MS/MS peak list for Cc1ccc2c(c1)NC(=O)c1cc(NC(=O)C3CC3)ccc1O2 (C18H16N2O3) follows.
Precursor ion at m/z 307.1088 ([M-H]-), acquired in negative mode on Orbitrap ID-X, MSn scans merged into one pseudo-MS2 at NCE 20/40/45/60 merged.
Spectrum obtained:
148.040(1.00) C8H6NO2-
307.108(0.53) C18H15N2O3-
41.998(0.22) CNO-
194.084(0.14)
195.092(0.07) C13H11N2-
223.050(0.06) C13H7N2O2-
251.045(0.05) C14H7N2O3-
292.083(0.05) C17H12N2O3-
195.055(0.04) C12H7N2O-
195.068(0.04) C13H9NO-
238.073(0.03) C14H10N2O2-
239.081(0.02) C14H11N2O2-
